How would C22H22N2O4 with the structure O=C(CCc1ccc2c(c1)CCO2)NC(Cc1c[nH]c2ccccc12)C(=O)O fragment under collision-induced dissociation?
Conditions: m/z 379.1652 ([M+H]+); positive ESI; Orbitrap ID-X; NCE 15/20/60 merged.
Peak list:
[118.0650, 18] C8H8N+, [132.0807, 17] C9H10N+, [133.0647, 74] C9H9O+, [146.0600, 64] C9H8NO+
[159.0916, 25] C10H11N2+, [188.0705, 60] C11H10NO2+, [205.0970, 100] C11H13N2O2+, [333.1595, 16] C21H21N2O2+
